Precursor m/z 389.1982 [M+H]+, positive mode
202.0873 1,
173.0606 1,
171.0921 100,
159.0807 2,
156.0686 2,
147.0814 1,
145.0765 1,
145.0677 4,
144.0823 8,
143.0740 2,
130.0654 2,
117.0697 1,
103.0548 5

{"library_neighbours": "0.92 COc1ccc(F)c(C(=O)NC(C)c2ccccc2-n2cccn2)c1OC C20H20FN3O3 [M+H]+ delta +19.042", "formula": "C23H24N4O2", "fragments": "171.0921 C11H11N2+, 144.0823 C10H10N+, 103.0548 C8H7+", "groups": "phenol; urea; benzene ring; pyrazole", "smiles": "CC(NC(=O)N1CC=C(c2ccc(O)cc2)CC1)c1ccc(-n2cccn2)cc1", "instrument": "Bruker timsTOF Pro 2", "collision_energy": "40 eV", "ccs": "204.4"}
